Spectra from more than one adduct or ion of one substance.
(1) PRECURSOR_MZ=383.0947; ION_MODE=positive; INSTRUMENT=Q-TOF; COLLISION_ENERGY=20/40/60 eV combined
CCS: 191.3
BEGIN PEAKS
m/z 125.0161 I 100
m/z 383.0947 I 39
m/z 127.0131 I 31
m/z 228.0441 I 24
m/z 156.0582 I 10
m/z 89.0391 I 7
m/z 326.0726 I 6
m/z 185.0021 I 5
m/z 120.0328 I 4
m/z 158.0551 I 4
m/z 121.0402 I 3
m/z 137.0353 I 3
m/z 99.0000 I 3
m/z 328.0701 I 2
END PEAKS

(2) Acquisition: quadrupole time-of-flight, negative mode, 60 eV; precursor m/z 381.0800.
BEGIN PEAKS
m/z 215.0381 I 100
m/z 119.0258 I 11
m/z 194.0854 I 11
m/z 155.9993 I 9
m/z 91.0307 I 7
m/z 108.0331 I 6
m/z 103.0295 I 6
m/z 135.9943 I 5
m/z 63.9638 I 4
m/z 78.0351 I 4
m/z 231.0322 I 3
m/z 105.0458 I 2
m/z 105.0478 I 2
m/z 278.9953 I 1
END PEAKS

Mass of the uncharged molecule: 382.0874 from 383.0947 as [M+H]+, 382.0873 from 381.0800 as [M-H]-.
Formula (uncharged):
C16H19ClN4O3S
What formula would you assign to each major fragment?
from the [M+H]+ precursor, 185.0021 C6H5N2O3S+; 156.0582 C8H11ClN+; 125.0161 C5H5N2S+; 121.0402 C6H5N2O+; 89.0391 C7H5+
Canonical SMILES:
CN(Cc1cccc(Cl)c1)C(=O)Nc1ccc(S(=O)(=O)N(C)C)cn1
